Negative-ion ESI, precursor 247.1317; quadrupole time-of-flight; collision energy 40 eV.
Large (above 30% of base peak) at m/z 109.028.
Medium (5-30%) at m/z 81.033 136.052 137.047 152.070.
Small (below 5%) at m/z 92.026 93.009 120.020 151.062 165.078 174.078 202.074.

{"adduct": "[M-H]-", "neutral_mass": "248.1386", "fragments": "152.070 C6H8N4O-; 137.047 C5H5N4O-; 136.052 C6H6N3O-", "formula": "C11H16N6O", "groups": "amide, pyrazole", "name": "N,N-dimethyl-5-{[(1-methyl-1H-pyrazol-5-yl)methyl]amino}-1H-pyrazole-4-carboxamide", "smiles": "CN(C)C(=O)c1cn[nH]c1NCc1ccnn1C"}
